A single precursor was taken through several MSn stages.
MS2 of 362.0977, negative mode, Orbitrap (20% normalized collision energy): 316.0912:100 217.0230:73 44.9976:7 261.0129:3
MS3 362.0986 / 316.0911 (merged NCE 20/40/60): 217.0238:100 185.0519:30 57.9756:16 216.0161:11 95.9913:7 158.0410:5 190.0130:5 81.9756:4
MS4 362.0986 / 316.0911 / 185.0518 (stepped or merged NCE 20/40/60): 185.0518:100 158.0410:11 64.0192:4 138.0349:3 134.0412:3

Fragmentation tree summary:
C17H17FN3O3S-, minus CH2O2 gives C16H15FN3OS-
Question: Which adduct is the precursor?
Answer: [M+HCOO]-
Question: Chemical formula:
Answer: C16H16FN3OS
Question: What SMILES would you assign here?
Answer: CC(C)(C)NC(=O)c1csc2nc(-c3ccc(F)cc3)cn12
